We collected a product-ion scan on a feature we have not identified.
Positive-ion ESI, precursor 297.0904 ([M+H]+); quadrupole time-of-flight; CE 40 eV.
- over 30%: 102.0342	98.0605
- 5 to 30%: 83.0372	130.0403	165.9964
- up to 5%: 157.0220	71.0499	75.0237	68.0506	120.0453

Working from [M+H]+: M = 297.0904 - 1.0073 = 296.0831 Da.
Elemental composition C13H16N2O4S (+0.2 ppm, RDBE 7), picked from 50 formulas within 10 ppm.
Fragment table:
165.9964 C7H4NO2S+, loss of C6H13NO2
102.0342 C7H4N+, loss of C6H13NO4S
98.0605 C5H8NO+, loss of C8H9NO3S
83.0372 C4H5NO+, loss of C9H12NO3S
71.0499 C4H7O+, loss of C9H10N2O3S
Interpreted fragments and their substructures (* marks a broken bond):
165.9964 *S(=O)(=O)c1ccc(C#N)cc1
102.0342 *c1ccc(C#N)cc1
Record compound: 4-[(3,4-dimethoxypyrrolidin-1-yl)sulfonyl]benzonitrile [C13H16N2O4S] COC1CN(S(=O)(=O)c2ccc(C#N)cc2)CC1OC
